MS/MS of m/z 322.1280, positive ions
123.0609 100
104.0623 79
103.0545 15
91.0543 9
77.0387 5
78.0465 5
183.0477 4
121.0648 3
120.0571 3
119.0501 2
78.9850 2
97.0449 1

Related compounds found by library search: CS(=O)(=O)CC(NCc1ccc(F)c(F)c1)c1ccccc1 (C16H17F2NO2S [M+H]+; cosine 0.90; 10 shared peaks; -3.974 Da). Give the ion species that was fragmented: [M+H]+. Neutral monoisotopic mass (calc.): 321.1199. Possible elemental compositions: C11H19F4NO5 (+2.5 ppm), C17H20FNO2S (+2.6 ppm), C11H23Cl2F2N3O (+6.5 ppm), C10H23ClF2N3O2P (+7.1 ppm), C14H16FN5O3 (-9.3 ppm); 45 CHNOPSFCl formulas within 10 ppm. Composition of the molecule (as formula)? C17H20FNO2S. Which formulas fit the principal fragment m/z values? 123.0609 C8H8F+, 104.0623 C8H8+, 103.0545 C8H7+, 91.0543 C7H7+, 77.0387 C6H5+. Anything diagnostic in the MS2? 91.0543 = benzyl/tropylium; 77.0387 = phenyl. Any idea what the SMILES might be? Cc1ccc(CNC(CS(C)(=O)=O)c2ccccc2)cc1F. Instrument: Bruker timsTOF Pro 2. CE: 40 eV. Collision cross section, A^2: 175.0.
